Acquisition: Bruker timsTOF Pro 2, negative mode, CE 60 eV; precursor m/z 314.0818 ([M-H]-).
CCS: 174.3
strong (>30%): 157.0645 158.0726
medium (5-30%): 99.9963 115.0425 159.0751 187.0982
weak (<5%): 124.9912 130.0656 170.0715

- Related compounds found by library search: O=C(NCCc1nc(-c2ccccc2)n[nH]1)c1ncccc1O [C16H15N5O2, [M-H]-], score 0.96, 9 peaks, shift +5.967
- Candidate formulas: C15H14ClN5O (+1.2 ppm), C14H14N5O2P (+1.8 ppm), C18H12F3NO (+6.3 ppm), C11H20F2NO3PS (+6.7 ppm), C10H11F6N5 (-8.8 ppm); 57 CHNOPSFCl formulas within 10 ppm
- From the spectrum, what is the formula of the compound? C15H14ClN5O
- What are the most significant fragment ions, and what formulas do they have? 187.0982 C10H11N4-, 158.0726 C9H8N3-, 99.9963 C4H3ClN-
- Resolved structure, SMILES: O=C(NCCc1nc(-c2ccccc2)n[nH]1)c1cc(Cl)c[nH]1
